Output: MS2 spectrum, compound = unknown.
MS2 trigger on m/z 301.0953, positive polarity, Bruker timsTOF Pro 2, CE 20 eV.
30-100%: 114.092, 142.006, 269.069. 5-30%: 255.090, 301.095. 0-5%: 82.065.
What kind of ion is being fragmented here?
[M+H]+
Which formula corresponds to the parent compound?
C13H17ClN2O4
Identify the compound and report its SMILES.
COCC1(C(=O)O)CCCN1C(=O)c1cc(Cl)cn1C
